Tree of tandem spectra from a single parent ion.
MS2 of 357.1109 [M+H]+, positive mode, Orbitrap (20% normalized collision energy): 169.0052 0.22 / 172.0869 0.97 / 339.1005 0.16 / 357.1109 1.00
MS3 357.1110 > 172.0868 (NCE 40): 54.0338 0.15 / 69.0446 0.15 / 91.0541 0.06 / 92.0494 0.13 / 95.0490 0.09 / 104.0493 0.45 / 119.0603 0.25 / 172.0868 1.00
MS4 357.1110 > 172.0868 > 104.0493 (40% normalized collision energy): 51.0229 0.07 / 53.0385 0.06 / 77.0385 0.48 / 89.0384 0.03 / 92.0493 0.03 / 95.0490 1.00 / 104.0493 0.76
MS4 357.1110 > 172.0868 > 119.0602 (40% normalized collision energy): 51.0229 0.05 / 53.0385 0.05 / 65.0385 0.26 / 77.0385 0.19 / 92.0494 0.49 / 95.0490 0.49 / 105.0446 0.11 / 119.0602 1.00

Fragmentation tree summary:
C18H18ClN4O2+ -(C8H8ClNO2)-> C10H10N3+ -(C3H4N2)-> C7H6N+
C18H18ClN4O2+ -(C8H8ClNO2)-> C10H10N3+ -(C3H3N)-> C7H7N2+
Formula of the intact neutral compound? C18H17ClN4O2
SMILES: COc1cc(Cl)cc(C(=O)NCCc2nc(-c3ccccc3)n[nH]2)c1
